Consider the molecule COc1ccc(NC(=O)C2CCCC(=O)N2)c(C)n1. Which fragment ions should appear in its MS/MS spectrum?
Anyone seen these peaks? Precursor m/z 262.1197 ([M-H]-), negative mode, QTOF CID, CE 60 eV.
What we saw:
93.0455 11 C5H5N2-
94.0308 12 C5H4NO-
106.0163 2 C5H2N2O-
121.0402 72 C6H5N2O-
122.0479 34 C6H6N2O-
148.0274 2 C7H4N2O2-
149.0361 100 C7H5N2O2-
Collision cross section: 163.8
